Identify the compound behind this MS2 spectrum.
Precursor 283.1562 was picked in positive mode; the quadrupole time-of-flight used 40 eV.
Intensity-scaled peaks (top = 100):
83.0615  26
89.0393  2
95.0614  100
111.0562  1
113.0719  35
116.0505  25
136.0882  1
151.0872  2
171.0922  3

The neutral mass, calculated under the [M+H]+ assumption, is 283.1562 - 1.0073 = 282.1489 Da.
Of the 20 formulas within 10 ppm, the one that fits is C16H18N4O (+3.1 ppm, RDBE 10).
Annotated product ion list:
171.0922 C11H11N2+, loss of C5H8N2O
116.0505 C8H6N+, loss of C8H13N3O
113.0719 C5H9N2O+, loss of C11H10N2
95.0614 C5H7N2+, loss of C11H12N2O
83.0615 C4H7N2+, loss of C12H12N2O
Answer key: 3-({[(2S,3S)-2-(1-methyl-1H-pyrazol-5-yl)oxolan-3-yl]amino}methyl)benzonitrile (C16H18N4O); SMILES Cn1nccc1C1OCCC1NCc1cccc(C#N)c1
